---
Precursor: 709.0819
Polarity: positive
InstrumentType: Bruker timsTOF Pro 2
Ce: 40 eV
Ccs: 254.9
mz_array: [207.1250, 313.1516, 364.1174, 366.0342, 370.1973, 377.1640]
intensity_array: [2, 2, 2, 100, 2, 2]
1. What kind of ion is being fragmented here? [2M+Na]+
2. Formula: C16H13N3O2S2
3. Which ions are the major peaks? 366.0342 C16H13N3NaO2S2+
